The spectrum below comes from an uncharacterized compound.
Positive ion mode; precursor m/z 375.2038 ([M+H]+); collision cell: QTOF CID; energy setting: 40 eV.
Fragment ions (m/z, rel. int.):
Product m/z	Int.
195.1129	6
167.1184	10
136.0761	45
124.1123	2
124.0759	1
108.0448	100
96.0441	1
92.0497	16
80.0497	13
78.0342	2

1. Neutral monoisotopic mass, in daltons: 374.1954
2. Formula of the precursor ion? C19H27N4O4+
3. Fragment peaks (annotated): 195.1129 C10H15N2O2+; 167.1184 C9H15N2O+; 136.0761 C8H10NO+; 108.0448 C6H6NO+; 92.0497 C6H6N+; 80.0497 C5H6N+
4. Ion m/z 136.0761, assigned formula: C8H10NO+
5. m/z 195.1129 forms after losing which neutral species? C9H12N2O2
6. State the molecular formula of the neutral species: C19H26N4O4
7. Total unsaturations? 9
8. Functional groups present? amide, imide, urea, pyridine
9. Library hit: N-[(2-ethoxypyridin-3-yl)methyl]-2-{6-methyl-2,4-dioxo-1,3-diazaspiro[4.5]decan-3-yl}acetamide
10. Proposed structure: CCOc1ncccc1CNC(=O)CN1C(=O)NC2(CCCCC2C)C1=O
